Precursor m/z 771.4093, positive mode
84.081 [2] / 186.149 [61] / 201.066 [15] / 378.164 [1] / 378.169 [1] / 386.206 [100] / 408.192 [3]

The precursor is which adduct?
[2M+H]+
exact_mass_neutral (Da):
385.2002
Neutral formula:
C21H27N3O4
Compound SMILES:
O=C(CCc1nc2ccccc2c(=O)[nH]1)N1CCC(OCC2CCCO2)CC1
MS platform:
Bruker timsTOF Pro 2
CE:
40 eV
CCS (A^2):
270.3
